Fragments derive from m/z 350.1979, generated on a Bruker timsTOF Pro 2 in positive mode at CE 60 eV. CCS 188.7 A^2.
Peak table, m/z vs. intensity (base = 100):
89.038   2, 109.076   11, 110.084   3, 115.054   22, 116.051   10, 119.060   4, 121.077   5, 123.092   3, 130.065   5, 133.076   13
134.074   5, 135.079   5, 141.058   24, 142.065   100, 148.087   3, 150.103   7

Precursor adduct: [M+H]+
What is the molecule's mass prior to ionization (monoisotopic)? 349.1903
Precursor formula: C20H24N5O+
Fragmentation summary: 142.065 C10H8N+, 141.058 C10H7N+, 133.076 C8H9N2+, 116.051 C8H6N+, 109.076 C6H9N2+
Provide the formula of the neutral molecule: C20H23N5O
Functional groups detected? lactam, secondary amine, benzene ring, pyridine, pyrazole
Name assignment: (4R,5S)-5-(1,5-dimethyl-1H-pyrazol-4-yl)-1-methyl-4-{[(quinolin-6-yl)methyl]amino}pyrrolidin-2-one
Compound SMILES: O=C1CC(NCc2ccc3ncccc3c2)C(c2cnn(C)c2C)N1C
